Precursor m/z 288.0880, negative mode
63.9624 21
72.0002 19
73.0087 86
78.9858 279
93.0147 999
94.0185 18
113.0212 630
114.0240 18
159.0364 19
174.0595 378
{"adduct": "[M-H]-", "formula": "C13H17F2NO2S", "precursor_ion": "C13H16F2NO2S-", "rdbe": "5", "groups": "sulfonamide; benzene ring; aryl fluoride", "smiles": "C1CCCC1C(NS(C)(=O)=O)c1ccc(F)cc1F", "instrument": "Bruker timsTOF Pro 2", "collision_energy": "40 eV", "ccs": "162.3"}
